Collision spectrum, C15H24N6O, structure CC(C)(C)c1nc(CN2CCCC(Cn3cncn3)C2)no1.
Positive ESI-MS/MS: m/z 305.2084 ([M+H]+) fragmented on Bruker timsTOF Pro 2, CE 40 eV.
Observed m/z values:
Major [30-100%]: 110.097 [C7H12N+]; 179.130 [C9H15N4+] | Moderate [5-30%]: 136.087 [C7H10N3+] | Minor [0-5%]: 108.082 [C7H10N+]; 135.092 [C8H11N2+]; 182.129 [C9H16N3O+]
CCS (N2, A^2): 175.5
